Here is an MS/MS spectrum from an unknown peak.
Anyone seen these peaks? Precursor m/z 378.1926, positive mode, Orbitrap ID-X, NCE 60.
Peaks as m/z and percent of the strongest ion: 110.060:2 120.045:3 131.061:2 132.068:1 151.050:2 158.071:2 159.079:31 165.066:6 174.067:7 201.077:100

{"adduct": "[M+H]+", "neutral_mass": "377.1852", "precursor_ion": "C21H24N5O2+", "fragments": "201.077 C10H9N4O+; 174.067 C9H8N3O+", "formula": "C21H23N5O2", "rdbe": "13", "groups": "urea, benzene ring, pyridine, morpholine, imidazole", "smiles": "CC1CN(C(=O)NCc2ccc(-n3ccnc3)nc2)CC(c2ccccc2)O1"}
